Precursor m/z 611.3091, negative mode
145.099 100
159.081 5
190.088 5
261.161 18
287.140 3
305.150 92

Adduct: [2M-H]-
Formula: C16H22N2O4
Smiles: C(CN(C)C)N(CC(=O)O)C(=O)C1CCOc2ccccc21
Instrument: Bruker timsTOF Pro 2
Collision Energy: 40 eV
Ccs: 249.6
